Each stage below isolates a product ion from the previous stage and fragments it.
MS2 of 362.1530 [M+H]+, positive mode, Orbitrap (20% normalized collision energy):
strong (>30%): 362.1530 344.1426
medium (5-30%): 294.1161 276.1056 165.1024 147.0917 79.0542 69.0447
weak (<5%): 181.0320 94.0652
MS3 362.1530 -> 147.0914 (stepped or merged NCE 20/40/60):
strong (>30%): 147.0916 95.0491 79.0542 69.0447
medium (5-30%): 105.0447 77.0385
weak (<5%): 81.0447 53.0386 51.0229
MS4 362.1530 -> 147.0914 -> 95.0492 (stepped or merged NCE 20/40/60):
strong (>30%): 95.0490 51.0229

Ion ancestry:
C18H24N3O3S+ -(C9H13NO3S)-> C9H11N2+
Q: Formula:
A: C18H23N3O3S
Q: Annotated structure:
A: O=S(=O)(NC1CC(Cn2cccn2)CC1O)c1cccc(C2CC2)c1
